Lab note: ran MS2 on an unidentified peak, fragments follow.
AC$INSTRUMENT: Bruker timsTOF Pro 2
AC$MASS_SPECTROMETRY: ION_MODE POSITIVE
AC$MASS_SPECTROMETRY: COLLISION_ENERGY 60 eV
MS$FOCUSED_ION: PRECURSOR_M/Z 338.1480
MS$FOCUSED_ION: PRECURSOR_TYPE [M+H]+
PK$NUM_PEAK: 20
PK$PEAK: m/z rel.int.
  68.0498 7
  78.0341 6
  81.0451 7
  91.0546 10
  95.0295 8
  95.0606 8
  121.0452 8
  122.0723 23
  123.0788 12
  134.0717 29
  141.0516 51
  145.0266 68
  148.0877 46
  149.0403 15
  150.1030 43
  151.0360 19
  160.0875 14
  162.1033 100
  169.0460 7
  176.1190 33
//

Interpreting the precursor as [M+H]+ gives M = 338.1480 - 1.0073, i.e. 337.1407 Da.
Taking C17H18F3N3O from the 49 candidates at 10 ppm (+1.6 ppm error, RDBE 9).
Subformula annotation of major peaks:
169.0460 C9H7F2O+, loss of C8H12FN3
150.1030 C8H12N3+, loss of C9H7F3O
149.0403 C9H6FO+, loss of C8H13F2N3
145.0266 C7H4F3+, loss of C10H15N3O
134.0717 C7H8N3+, loss of C10H11F3O
123.0788 C8H11O+, loss of C9H8F3N3
91.0546 C7H7+, loss of C10H12F3N3O
Annotation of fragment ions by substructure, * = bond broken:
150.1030 *n1nc(C2CC2)nc1C1CC1
145.0266 *c1ccc(C(F)(F)F)cc1
123.0788 *CCOc1ccc(*)cc1
Confirmed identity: 3,5-dicyclopropyl-1-{2-[4-(trifluoromethyl)phenoxy]ethyl}-1H-1,2,4-triazole, C17H18F3N3O, FC(F)(F)c1ccc(OCCn2nc(C3CC3)nc2C2CC2)cc1
